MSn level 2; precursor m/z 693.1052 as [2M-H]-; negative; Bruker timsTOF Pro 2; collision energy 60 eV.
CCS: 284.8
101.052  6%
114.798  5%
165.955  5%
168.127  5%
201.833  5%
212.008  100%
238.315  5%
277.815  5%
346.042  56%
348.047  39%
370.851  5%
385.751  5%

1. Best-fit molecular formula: C13H15F2N3O2S2
2. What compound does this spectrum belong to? 5-(3,5-difluorophenyl)-3-[(3-methanesulfonyl-2-methylpropyl)sulfanyl]-1H-1,2,4-triazole
3. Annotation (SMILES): c1(F)cc(F)cc(-c2nc(SCC(C)CS(C)(=O)=O)n[nH]2)c1
